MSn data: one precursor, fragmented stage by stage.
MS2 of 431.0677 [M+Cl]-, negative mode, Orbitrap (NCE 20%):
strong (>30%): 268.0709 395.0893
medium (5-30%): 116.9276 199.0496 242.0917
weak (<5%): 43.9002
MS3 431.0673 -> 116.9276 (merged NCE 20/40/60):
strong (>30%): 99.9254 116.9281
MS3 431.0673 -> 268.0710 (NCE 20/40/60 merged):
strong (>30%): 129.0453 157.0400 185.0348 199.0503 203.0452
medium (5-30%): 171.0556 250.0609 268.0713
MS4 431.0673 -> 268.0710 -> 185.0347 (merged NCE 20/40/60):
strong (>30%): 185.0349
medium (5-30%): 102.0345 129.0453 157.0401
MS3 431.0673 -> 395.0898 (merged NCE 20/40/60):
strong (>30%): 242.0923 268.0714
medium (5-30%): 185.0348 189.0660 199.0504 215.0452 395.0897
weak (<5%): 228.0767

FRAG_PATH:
C20H17Cl2N4O3- -(C6H7Cl2N)-> C14H10N3O3- -(C4H5NO)-> C10H5N2O2-
C20H17Cl2N4O3- -(ClH)-> C20H16ClN4O3-
Formula	C20H17ClN4O3
Smiles	O=C(Cn1c(=O)cnc2cc(C(=O)NC3CC3)ccc21)Nc1ccc(Cl)cc1
